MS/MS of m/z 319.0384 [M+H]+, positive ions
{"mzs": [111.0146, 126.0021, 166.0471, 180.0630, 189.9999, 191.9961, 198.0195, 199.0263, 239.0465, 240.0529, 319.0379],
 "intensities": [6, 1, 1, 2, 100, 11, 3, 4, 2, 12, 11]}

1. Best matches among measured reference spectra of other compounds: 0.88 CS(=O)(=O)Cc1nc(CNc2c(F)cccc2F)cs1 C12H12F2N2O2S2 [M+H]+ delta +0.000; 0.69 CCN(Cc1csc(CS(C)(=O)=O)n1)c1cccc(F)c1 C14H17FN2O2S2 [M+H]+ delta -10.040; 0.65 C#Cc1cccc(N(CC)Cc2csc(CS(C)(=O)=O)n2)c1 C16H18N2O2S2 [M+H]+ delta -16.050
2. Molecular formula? C12H12F2N2O2S2
3. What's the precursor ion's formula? C12H13F2N2O2S2+
4. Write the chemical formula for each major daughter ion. 240.0529 C11H10F2N2S+, 189.9999 C6H8NO2S2+
5. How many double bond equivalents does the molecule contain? 7
6. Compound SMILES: CS(=O)(=O)Cc1nc(CNc2ccc(F)c(F)c2)cs1
7. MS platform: Bruker timsTOF Pro 2
8. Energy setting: 20 eV
9. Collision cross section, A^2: 165.6
